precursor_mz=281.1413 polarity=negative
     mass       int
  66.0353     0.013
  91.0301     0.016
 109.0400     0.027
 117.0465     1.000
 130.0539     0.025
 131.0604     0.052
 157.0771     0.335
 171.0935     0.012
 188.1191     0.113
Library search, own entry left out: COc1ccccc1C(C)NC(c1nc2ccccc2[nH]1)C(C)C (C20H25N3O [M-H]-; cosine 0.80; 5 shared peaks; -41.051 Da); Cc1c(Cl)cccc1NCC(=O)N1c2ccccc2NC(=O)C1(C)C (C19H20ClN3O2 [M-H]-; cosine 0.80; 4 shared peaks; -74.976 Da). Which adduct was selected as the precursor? [M-H]-. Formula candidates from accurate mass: C16H18N4O (+1.8 ppm), C13H19FN4O2 (-2.2 ppm), C12H23FO6 (+2.5 ppm), C10H23ClN4O3 (+9.6 ppm); 18 CHNOPSFCl formulas within 10 ppm. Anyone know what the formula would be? C16H18N4O. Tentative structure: CC(C)C(NC(=O)c1ccc[nH]1)c1nc2ccccc2[nH]1. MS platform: Bruker timsTOF Pro 2. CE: 60 eV. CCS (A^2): 168.9.
